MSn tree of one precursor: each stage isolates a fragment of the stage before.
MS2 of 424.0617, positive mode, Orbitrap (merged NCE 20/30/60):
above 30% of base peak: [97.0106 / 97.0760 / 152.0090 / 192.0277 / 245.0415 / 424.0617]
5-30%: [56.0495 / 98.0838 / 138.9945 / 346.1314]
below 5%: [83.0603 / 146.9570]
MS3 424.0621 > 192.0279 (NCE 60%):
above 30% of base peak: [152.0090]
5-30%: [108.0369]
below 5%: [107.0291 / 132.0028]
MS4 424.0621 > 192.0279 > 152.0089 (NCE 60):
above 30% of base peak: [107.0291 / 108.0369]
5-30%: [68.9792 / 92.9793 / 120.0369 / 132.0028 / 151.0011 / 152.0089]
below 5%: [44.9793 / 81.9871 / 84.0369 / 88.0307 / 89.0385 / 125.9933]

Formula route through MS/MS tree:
C18H19FN3O2S3+ -(C8H12N2O2S2)-> C10H7FNS+ -(C2H2N)-> C8H5FS+
Adduct	[M+H]+
Formula	C18H18FN3O2S3
Smiles	O=S(=O)(c1cccs1)N1CCN(Cc2nc(-c3ccc(F)cc3)cs2)CC1
